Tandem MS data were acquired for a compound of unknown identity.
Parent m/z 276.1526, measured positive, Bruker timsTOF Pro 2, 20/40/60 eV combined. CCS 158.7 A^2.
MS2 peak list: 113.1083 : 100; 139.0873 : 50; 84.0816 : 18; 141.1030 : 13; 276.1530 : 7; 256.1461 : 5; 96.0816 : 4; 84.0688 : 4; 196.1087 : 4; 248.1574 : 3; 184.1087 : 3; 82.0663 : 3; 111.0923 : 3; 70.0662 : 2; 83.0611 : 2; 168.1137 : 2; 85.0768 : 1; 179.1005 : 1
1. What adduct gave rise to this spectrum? [M+H]+
2. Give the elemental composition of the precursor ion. C12H20F2N3O2+
3. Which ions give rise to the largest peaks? 256.1461 C12H19FN3O2+; 141.1030 C7H13N2O+; 113.1083 C6H13N2+; 96.0816 C6H10N+; 84.0816 C5H10N+
4. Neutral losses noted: FH (hydrogen fluoride) to 256.1461
5. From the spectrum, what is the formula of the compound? C12H19F2N3O2
6. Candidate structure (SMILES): CC(F)(F)CCNC(=O)N1CCN(C2CC2)C(=O)C1
